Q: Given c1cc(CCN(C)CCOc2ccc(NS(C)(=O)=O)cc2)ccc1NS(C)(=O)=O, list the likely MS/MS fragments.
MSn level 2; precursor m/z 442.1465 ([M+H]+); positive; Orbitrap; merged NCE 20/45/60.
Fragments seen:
mz: 91.0539 107.0727 118.0649 119.0728 120.0805 198.0584 255.1161 442.1469
rel_int: 103 48 400 421 707 1000 120 246
label: [C7H7+] [C7H9N+] [C8H8N+] [C8H9N+] [C8H10N+] [C9H12NO2S+] [C12H19N2O2S+] [C19H28N3O5S2+]
